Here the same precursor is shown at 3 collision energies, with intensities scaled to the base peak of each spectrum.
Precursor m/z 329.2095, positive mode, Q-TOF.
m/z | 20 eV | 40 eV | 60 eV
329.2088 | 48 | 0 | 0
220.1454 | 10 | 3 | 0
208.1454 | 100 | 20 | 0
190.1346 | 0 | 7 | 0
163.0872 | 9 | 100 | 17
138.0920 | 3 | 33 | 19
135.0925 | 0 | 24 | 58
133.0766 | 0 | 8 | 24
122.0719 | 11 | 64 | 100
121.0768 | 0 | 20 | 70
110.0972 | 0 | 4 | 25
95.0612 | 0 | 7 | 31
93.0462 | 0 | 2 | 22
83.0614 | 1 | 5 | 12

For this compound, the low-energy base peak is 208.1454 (C11H18N3O+) and the high-energy base peak is 122.0719 (C6H8N3+).
{"adduct": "[M+H]+", "fragments": "208.1454 C11H18N3O+; 163.0872 C9H11N2O+; 138.0920 C8H12NO+; 135.0925 C8H11N2+; 133.0766 C8H9N2+; 122.0719 C6H8N3+; 121.0768 C7H9N2+; 110.0972 C7H12N+", "formula": "C17H24N6O", "smiles": "CCN1C(=O)CCC(CNc2ncc(C)cn2)C1c1nccn1C", "name": "(5R,6S)-1-ethyl-6-(1-methyl-1H-imidazol-2-yl)-5-{[(5-methylpyrimidin-2-yl)amino]methyl}piperidin-2-one"}
